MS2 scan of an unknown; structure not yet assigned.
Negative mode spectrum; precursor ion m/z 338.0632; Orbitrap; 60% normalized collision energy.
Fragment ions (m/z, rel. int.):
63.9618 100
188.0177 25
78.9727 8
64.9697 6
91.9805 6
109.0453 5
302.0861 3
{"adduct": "[M+Cl]-", "formula": "C13H18FNO4S", "groups": "alcohol, sulfonamide, benzene ring, aryl fluoride", "smiles": "O=S(=O)(Cc1cccc(F)c1)NCC1(O)CCOCC1"}
